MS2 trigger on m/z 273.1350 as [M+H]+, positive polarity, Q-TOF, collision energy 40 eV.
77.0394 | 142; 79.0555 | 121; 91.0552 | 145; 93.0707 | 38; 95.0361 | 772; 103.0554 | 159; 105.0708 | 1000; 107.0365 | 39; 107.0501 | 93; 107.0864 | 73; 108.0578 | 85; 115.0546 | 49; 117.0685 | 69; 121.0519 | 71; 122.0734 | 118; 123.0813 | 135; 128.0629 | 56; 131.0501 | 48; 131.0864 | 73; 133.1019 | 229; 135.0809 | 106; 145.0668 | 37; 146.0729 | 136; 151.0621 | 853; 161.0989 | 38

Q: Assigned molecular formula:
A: C14H16N4O2
Q: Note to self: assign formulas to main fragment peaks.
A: 151.0621 C6H7N4O+; 133.1019 C10H13+; 105.0708 C8H9+; 103.0554 C8H7+; 95.0361 C3H3N4+
Q: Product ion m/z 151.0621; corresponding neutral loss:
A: C8H10O
Q: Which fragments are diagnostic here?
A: 77.0394 = phenyl
Q: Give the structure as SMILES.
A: Cc1cc(C)cc(OCC(O)Cn2cnc(C#N)n2)c1
